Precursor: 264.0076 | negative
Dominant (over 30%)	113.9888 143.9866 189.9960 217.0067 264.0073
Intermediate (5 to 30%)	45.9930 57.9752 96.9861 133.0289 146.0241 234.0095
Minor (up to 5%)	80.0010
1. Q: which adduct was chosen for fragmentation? [M-H]-
2. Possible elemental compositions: C13H3F4NO (-0.8 ppm), C13H4ClN5 (-2.4 ppm), C10H7N3O4S (-3.2 ppm), C10H10ClF2NOS (+3.4 ppm); 19 CHNOPSFCl formulas within 5 ppm
3. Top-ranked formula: C10H7N3O4S
4. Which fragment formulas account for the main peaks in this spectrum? 234.0095 C10H6N2O3S-, 217.0067 C10H5N2O2S-, 143.9866 C3H2N3O2S-, 113.9888 C3H2N2OS-, 96.9861 C3HN2S-, 45.9930 NO2-
5. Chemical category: Benzenoids > Benzene and substituted derivatives > Benzoic acids and derivatives
6. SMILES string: O=C(Nc1ncc([N+](=O)[O-])s1)c1ccccc1O
7. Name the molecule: Tizoxanide
8. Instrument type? Orbitrap ID-X
9. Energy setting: stepped or merged NCE 20/30/60
